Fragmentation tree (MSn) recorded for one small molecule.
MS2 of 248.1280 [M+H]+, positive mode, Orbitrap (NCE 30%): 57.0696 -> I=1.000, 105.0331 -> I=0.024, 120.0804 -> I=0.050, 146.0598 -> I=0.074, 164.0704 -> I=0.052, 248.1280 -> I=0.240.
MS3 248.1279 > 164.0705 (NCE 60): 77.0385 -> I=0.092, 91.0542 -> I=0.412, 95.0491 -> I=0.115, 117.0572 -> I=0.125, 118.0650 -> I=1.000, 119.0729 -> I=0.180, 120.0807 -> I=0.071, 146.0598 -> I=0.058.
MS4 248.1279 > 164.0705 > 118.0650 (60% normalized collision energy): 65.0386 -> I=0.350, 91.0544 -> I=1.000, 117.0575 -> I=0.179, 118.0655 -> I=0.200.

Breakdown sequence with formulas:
C14H18NO3+ -(C5H8O)-> C9H10NO2+ -(CH2O2)-> C8H8N+
Identify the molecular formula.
C14H17NO3
Proposed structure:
CC(C)(C)C(=O)N1CCc2cc(C(=O)O)ccc21
